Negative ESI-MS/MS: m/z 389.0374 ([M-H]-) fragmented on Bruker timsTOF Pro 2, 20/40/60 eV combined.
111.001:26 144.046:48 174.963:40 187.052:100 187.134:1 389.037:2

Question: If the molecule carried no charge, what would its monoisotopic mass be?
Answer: 390.0441
Question: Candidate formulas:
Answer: C18H15ClN2O4S (+1.5 ppm), C17H20Cl2O4S (-3.2 ppm), C21H11FN2O3S (-7.1 ppm), C14H11ClN8O2S (+8.3 ppm), C15H11ClN6O5 (-8.4 ppm); 230 CHNOPSFCl formulas within 10 ppm
Question: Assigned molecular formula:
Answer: C18H15ClN2O4S
Question: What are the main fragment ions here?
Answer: 187.052 C10H7N2O2-; 174.963 C6H4ClO2S-; 144.046 C9H6NO-
Question: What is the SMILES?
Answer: O=C(NCCS(=O)(=O)c1ccc(Cl)cc1)c1cc2ccccc2c(=O)[nH]1
